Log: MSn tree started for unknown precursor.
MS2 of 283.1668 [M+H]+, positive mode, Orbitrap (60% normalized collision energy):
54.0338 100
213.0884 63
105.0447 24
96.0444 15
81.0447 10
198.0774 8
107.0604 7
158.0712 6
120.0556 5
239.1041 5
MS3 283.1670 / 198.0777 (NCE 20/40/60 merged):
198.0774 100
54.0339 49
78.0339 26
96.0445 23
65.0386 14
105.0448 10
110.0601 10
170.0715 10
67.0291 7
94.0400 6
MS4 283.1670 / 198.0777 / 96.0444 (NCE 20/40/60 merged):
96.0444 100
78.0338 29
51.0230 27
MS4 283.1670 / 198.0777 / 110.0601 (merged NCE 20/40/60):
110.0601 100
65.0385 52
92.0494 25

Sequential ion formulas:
C15H19N6+, minus C5H11N gives C10H8N5+
Proposed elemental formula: C15H18N6. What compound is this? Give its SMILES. c1cccc(-c2nnc3ccc(NC(CC)CC)nn23)n1.
